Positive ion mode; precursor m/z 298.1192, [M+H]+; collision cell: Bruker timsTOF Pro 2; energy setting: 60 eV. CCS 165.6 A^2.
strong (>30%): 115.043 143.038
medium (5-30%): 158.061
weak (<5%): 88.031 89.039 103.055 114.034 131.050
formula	C16H15N3O3
smiles	COc1nc(C(=O)N2CC(O)(CC#N)C2)cc2ccccc12
